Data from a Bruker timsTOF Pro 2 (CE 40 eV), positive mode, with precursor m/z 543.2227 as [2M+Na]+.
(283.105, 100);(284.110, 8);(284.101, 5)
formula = C14H16N2O3
smiles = CC(C)(CC(=O)O)CC(=O)Nc1cccc(C#N)c1
